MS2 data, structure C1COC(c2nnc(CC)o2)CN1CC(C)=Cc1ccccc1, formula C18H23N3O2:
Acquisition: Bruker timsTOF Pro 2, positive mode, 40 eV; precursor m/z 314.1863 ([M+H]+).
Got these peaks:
91.0549 53% = C7H7+; 115.0550 4% = C9H7+; 116.0626 11% = C9H8+; 129.0705 13% = C10H9+; 131.0864 100% = C10H11+
